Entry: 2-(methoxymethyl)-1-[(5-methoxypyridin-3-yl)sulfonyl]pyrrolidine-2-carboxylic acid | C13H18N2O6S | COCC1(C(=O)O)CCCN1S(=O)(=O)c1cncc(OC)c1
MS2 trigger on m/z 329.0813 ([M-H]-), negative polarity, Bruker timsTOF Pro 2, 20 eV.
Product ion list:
172.0073	100
329.0815	18
108.0449	7
253.0651	7
189.1034	6
159.0926	5
